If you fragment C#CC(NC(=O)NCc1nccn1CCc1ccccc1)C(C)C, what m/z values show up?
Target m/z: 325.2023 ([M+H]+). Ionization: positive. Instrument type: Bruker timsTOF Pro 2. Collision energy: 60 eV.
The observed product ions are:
185.1076: 37
183.0924: 10
169.0764: 54
156.0698: 12
117.0703: 15
115.0547: 14
105.0702: 100
103.0547: 22
91.0548: 9
81.0454: 29
79.0549: 23
77.0393: 21
Collision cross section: 178.6
